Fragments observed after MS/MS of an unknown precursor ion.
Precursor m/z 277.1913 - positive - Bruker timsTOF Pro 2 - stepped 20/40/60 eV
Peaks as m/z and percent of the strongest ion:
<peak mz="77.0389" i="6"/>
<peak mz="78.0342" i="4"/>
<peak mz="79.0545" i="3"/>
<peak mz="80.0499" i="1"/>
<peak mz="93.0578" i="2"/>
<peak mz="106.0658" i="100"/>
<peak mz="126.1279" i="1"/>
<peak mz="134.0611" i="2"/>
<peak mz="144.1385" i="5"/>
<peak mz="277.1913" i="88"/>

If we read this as [M+H]+, the neutral should be 277.1913 - 1.0073 = 276.1840 Da.
10 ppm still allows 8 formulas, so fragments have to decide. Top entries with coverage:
C16H24N2O2 +0.9 ppm, 100%
C9H24N8S -1.6 ppm, 11%
C11H25ClN6 +4.0 ppm, 6%
C9H21FN8O +6.5 ppm, 10%
C14H23F3N2 +9.7 ppm, 6%
best_formula=C16H24N2O2 ppm_error=+0.9 rdbe=6
Interpreting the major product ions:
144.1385 C8H18NO+, loss of C8H7NO
106.0658 C7H8N+, loss of C9H17NO2
78.0342 C5H4N+, loss of C11H21NO2
77.0389 C6H5+, loss of C10H20N2O2
Answer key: 1-[4-(2-hydroxyethyl)azepan-1-yl]-3-(pyridin-4-yl)propan-1-one (C16H24N2O2); SMILES O=C(CCc1ccncc1)N1CCCC(CCO)CC1
A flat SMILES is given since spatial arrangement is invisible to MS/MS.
